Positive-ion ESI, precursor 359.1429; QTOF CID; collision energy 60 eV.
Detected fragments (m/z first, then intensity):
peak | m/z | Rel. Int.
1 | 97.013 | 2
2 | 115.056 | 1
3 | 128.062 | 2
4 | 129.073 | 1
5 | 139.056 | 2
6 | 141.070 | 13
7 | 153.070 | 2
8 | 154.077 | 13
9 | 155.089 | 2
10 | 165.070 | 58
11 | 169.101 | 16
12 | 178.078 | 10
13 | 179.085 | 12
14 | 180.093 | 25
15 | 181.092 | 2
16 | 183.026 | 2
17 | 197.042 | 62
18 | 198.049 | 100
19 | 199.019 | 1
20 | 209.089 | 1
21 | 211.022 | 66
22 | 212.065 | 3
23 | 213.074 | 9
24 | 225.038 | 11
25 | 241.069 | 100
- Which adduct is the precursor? [M+H]+
- Empirical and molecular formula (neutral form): C19H22N2O3S
- In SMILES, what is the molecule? COCC(NC(=O)c1cc2c(s1)-c1ccccc1C(C)(C)C2)C(N)=O
